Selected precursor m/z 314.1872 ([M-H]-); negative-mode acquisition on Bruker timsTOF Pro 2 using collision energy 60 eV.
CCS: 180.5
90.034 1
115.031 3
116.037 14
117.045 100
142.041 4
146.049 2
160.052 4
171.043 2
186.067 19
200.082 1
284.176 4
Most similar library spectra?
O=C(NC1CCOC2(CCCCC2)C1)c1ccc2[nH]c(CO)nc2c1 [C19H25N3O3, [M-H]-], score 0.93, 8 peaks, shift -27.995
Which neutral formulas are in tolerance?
C18H25N3O2 (-0.6 ppm), C15H29ClF3N (+1.3 ppm), C15H26FN3O3 (-4.3 ppm), C17H30ClNO2 (-6.4 ppm); 18 CHNOPSFCl formulas within 10 ppm
Suggest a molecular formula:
C18H25N3O2
Assigned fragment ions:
186.067 C10H8N3O-; 160.052 C8H6N3O-; 142.041 C8H4N3-; 117.045 C7H5N2-; 116.037 C7H4N2-
DBE:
8
Structure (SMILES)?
CC(CC1CCCCC1)NC(=O)c1cccc2[nH]c(CO)nc12
